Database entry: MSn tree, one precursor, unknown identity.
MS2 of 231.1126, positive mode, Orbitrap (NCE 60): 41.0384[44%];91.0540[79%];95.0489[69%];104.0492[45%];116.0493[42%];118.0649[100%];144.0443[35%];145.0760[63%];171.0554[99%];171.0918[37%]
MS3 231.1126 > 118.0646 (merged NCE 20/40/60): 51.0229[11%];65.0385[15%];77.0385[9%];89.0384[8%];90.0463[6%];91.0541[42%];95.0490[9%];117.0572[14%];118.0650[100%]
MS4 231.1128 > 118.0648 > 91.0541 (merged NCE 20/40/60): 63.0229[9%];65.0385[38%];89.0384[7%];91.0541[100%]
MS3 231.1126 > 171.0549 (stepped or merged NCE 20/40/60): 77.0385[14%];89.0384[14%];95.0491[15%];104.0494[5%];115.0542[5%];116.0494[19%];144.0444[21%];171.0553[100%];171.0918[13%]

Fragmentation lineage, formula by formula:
C13H15N2O2+ -(C3H8O)-> C10H7N2O+
- Name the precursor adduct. [M+H]+
- Anyone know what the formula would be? C13H14N2O2
- Canonical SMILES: CC(C)c1nn(-c2ccccc2)cc1C(=O)O
